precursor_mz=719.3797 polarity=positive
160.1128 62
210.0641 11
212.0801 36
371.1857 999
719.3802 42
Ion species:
[2M+Na]+
MolecularFormula:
C21H24N4O
Any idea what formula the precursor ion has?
C42H48N8NaO2+
Candidate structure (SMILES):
c1(C)ccn2cc(C(=O)N(C)Cc3ccccc3N3CCCC3)nc2c1
Instrument:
Bruker timsTOF Pro 2
Which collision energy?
20/40/60 eV combined
CCS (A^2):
280.7
